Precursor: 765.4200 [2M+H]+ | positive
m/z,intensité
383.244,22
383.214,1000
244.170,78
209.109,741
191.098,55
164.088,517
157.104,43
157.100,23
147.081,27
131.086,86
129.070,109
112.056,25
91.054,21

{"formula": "C23H27FN2O2", "smiles": "O=C1C(NCC2(c3ccccc3)CCOCC2)CCCN1c1cccc(F)c1", "name": "1-(3-fluorophenyl)-3-{[(4-phenyloxan-4-yl)methyl]amino}piperidin-2-one", "instrument": "Bruker timsTOF Pro 2", "collision_energy": "60 eV", "ccs": "267.4"}
